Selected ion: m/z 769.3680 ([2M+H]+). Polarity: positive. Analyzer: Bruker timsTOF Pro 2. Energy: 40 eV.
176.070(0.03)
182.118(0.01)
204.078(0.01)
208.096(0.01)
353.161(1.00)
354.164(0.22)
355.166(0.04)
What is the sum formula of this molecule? C20H24N4O4. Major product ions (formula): 353.161 C19H21N4O3+, 176.070 C10H10NO2+. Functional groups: ester; amide; methoxy; urea; benzene ring. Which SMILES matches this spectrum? CCCc1c(C(=O)Nc2cccc(N3CCNC3=O)c2)[nH]c(C)c1C(=O)OC. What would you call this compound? methyl 2-methyl-5-{[3-(2-oxoimidazolidin-1-yl)phenyl]carbamoyl}-4-propyl-1H-pyrrole-3-carboxylate.
